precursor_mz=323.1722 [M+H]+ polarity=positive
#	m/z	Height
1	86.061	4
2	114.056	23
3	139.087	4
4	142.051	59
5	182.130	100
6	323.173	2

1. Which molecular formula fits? C15H22N4O4
2. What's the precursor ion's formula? C15H23N4O4+
3. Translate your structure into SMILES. Cc1nnc(C2CCCN(C(=O)CN3CCOCC3=O)C2C)o1
4. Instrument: Bruker timsTOF Pro 2
5. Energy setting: 20 eV
6. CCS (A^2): 168.4
